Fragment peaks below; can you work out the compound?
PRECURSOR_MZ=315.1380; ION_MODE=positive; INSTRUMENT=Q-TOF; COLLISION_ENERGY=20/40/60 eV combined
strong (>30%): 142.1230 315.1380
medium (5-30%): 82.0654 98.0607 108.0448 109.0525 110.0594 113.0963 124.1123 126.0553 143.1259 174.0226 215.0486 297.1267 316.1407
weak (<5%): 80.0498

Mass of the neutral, [M+H]+ basis: 315.1380 - 1.0073 = 314.1307 Da
Within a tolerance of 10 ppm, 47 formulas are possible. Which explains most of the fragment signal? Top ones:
C14H22N2O4S +2.2 ppm, 79%
C15H15FN6O +5.0 ppm, 74%
C8H23N6O3PS +5.5 ppm, 74%
Best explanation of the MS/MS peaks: C14H22N2O4S (+2.2 ppm, RDBE 5).
Fragment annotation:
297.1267 C14H21N2O3S+, loss of water (H2O)
215.0486 C8H11N2O3S+, loss of C6H12O
174.0226 C6H8NO3S+, loss of C8H15NO
142.1230 C8H16NO+, loss of C6H7NO3S
124.1123 C8H14N+, loss of C6H9NO4S
109.0525 C6H7NO+, loss of C8H16NO3S
108.0448 C6H6NO+, loss of C8H17NO3S
98.0607 C5H8NO+, loss of C9H15NO3S
82.0654 C5H8N+, loss of C9H15NO4S
Here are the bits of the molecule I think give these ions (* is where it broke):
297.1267 *C1CCN(S(=O)(=O)c2cncc(OC)c2)CC(C)(C)C1
174.0226 *S(=O)(=O)c1cncc(OC)c1
142.1230 *N1CCC(O)CC(C)(C)C1
124.1123 *C1CCN(*)CC(C)(C)C1
Here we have 1-[(5-methoxypyridin-3-yl)sulfonyl]-6,6-dimethylazepan-4-ol, C14H22N2O4S, whose SMILES is COc1cncc(S(=O)(=O)N2CCC(O)CC(C)(C)C2)c1.
